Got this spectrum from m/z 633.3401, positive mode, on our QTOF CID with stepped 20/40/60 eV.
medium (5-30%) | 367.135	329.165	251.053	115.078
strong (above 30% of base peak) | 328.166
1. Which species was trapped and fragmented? [2M+Na]+
2. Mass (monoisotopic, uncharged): 305.1739
3. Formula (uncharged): C16H23N3O3
4. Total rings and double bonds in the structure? 7
